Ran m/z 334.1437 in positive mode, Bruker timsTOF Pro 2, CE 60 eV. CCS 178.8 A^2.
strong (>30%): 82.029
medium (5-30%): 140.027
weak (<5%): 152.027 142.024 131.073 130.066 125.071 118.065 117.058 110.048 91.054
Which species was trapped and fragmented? [M+H]+
Molecular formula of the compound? C16H20ClN5O
Propose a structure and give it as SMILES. Cn1cc(C(=O)N2CCN(c3ccc(Cl)cc3)CC2(C)C)nn1
